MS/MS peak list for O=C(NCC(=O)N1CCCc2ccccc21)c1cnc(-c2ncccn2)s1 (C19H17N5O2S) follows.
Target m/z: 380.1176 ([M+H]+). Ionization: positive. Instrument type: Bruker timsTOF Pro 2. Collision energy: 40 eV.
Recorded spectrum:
(106.0658,0.04) C7H8N+
(134.0968,0.08) C9H12N+
(162.0124,0.05) C7H4N3S+
(163.0196,0.03)
(164.0275,0.04) C7H6N3S+
(190.0073,0.33) C8H4N3OS+
(219.0339,1.00) C9H7N4OS+
(221.0309,0.07)
